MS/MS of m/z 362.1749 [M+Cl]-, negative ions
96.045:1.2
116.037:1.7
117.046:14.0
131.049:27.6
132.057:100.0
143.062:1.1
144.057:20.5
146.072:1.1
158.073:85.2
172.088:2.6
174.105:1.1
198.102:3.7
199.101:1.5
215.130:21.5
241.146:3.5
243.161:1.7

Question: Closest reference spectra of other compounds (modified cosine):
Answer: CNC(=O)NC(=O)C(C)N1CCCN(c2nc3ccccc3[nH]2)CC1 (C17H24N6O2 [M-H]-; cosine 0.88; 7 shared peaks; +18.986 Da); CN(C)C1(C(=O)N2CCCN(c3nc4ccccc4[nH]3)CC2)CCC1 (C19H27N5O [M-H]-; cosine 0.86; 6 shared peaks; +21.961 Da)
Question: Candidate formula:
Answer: C18H25N5O
Question: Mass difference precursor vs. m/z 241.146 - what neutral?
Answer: C4H8ClNO
Question: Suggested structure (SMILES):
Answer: CC(C(=O)NC1CC1)N1CCCN(c2nc3ccccc3[nH]2)CC1
Question: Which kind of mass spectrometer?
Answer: Bruker timsTOF Pro 2
Question: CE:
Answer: 60 eV
Question: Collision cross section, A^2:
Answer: 181.8
